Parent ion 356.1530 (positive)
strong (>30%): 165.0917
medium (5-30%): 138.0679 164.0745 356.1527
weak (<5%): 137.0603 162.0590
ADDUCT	[M+H]+
NEUTRAL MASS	355.1453
FORMULA	C17H25NO5S
FRAGMENTS	165.0917 C10H13O2+, 164.0745 C6H14NO2S+, 162.0590 C6H12NO2S+, 138.0679 C8H10O2+, 137.0603 C8H9O2+
GROUPS	amide; sulfone; methoxy; benzene ring
SMILES	CCN(C(=O)C(C)Oc1ccc(C)cc1OC)C1CCS(=O)(=O)C1
NAME	N-(1,1-dioxo-1lambda6-thiolan-3-yl)-N-ethyl-2-(2-methoxy-4-methylphenoxy)propanamide
INSTRUMENT	Bruker timsTOF Pro 2
COLLISION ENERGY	20 eV
CCS	183.9
